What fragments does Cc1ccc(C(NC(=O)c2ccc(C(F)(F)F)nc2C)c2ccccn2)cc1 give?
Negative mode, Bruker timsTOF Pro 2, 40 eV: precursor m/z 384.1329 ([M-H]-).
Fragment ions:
Dominant [over 30%]: [160.0378 [C7H5F3N-]]
Intermediate [5 to 30%]: [116.0501 [C8H6N-] 223.0883 [C14H11N2O-]]
Minor [up to 5%]: [103.0300 [C6H3N2-]]
